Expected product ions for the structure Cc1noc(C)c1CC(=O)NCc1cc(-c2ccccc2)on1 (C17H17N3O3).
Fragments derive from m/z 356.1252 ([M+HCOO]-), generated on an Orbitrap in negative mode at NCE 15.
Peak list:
30-100%	44.9976	144.0450	310.1199
